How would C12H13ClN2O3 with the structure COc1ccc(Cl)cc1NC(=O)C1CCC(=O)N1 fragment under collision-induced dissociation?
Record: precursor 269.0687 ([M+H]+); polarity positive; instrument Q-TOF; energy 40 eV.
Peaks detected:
BIG PEAKS: 84.045 / 143.014. MID-SIZE PEAKS: 158.037. SMALL PEAKS: 123.069.
